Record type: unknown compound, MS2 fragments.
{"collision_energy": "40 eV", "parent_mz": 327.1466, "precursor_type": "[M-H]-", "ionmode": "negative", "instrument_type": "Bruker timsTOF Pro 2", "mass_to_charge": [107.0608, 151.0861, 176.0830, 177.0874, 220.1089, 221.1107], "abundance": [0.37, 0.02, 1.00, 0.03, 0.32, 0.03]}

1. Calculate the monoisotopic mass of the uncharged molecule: 328.1535
2. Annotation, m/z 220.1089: C11H14N3O2-
3. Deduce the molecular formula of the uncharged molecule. C17H20N4O3
4. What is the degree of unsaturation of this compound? 10
5. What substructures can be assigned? amide, pyridine, pyrazole
6. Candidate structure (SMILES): CC1Cc2c(C(=O)N3CCOc4cccnc4C3)n[nH]c2C(C)O1
